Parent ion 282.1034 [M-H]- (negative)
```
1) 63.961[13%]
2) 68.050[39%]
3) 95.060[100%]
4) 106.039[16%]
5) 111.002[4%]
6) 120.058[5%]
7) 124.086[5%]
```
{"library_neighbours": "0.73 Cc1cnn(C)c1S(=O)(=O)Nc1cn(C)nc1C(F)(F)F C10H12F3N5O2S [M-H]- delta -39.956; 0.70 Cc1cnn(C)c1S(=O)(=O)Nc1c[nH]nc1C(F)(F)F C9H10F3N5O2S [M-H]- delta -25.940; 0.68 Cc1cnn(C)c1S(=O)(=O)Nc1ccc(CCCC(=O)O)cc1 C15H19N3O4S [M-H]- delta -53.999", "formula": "C11H17N5O2S", "smiles": "CCc1nn(C)cc1NS(=O)(=O)c1c(C)cnn1C", "name": "N-(3-ethyl-1-methyl-1H-pyrazol-4-yl)-1,4-dimethyl-1H-pyrazole-5-sulfonamide", "instrument": "Bruker timsTOF Pro 2", "collision_energy": "60 eV", "ccs": "172.7"}
